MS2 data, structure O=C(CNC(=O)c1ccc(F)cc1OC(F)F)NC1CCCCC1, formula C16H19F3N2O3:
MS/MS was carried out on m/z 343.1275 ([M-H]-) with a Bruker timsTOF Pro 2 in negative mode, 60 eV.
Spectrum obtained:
[74.0264:0.04];
[91.0196:0.19];
[95.0302:0.07] C6H4F-;
[110.0170:0.08] C6H3FO-;
[111.0258:1.00];
[120.0256:0.20] C7H3FN-;
[136.0207:0.18] C7H3FNO-;
[139.0195:0.04];
[154.0293:0.06];
[155.1185:0.30] C8H15N2O-;
[168.0457:0.11]
Collision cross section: 177.1
